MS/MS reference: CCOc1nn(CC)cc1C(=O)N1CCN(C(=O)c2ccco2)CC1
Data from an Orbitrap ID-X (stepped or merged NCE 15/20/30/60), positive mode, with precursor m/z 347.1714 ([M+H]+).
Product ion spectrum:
strong (>30%): 139.050 [C6H7N2O2+] 167.082 [C8H11N2O2+]
medium (5-30%): 111.019 157.060 347.171 [C17H23N4O4+]
weak (<5%): 95.012 [C5H3O2+] 139.086 [C7H11N2O+]
